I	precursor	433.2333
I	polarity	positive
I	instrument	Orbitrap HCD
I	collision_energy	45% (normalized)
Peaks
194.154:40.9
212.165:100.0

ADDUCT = [M+H]+
FORMULA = C23H32N2O6
FRAGMENTS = 212.165 C12H22NO2+; 194.154 C12H20NO+
GROUPS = alcohol; tertiary amine; benzene ring; piperidine
SMILES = OC1(CN2CCC(COc3noc4cccc(OC5CCOC5)c34)CC2)CCOCC1
